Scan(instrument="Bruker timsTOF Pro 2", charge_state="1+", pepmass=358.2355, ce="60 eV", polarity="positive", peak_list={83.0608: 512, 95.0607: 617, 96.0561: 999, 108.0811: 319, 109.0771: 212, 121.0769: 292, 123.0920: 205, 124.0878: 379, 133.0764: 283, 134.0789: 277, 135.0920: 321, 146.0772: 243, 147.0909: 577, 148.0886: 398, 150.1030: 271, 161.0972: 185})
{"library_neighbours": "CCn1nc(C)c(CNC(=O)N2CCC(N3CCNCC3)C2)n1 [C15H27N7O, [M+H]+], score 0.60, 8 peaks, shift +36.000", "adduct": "[M+H]+", "candidate_formulas": "C18H27N7O (+1.4 ppm), C23H29F2N (+4.0 ppm), C22H31NO3 (-6.1 ppm); 26 CHNOPSFCl formulas within 10 ppm", "formula": "C18H27N7O", "fragments": "148.0886 C8H10N3+, 147.0909 C9H11N2+, 135.0920 C8H11N2+, 124.0878 C6H10N3+, 108.0811 C7H10N+, 96.0561 C4H6N3+, 95.0607 C5H7N2+, 83.0608 C4H7N2+", "smiles": "CCn1nnc(C)c1CNC1CCC(=O)N(C2CC2)C1c1nccn1C"}
